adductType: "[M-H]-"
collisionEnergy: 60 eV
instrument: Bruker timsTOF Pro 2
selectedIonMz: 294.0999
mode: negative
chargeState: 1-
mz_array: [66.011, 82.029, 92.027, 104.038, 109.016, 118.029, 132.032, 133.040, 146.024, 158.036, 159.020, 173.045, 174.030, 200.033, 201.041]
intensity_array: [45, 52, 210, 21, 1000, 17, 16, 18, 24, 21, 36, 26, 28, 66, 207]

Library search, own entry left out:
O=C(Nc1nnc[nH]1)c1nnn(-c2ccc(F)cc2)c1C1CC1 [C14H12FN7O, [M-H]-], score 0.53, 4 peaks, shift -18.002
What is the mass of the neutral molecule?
295.1069
What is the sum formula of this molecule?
C15H13N5O2
Fragmentation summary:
201.041 C9H5N4O2-; 109.016 C3HN4O-; 66.011 C2N3-
What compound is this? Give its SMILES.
O=C(Nc1nnc[nH]1)c1cccc(OCc2cccnc2)c1
